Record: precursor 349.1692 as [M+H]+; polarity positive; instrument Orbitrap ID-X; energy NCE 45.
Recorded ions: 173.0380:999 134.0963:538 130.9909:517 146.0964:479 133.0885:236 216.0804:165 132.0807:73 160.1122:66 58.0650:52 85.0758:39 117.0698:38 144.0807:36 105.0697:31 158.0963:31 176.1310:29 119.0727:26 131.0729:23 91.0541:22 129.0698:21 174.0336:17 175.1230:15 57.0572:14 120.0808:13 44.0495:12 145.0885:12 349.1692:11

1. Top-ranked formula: C17H24N4O2S
2. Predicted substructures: tertiary amine; sulfonamide; benzene ring; piperazine; pyrazole
3. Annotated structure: CC(C)n1cc(S(=O)(=O)N2CCN(C)CC2c2ccccc2)cn1
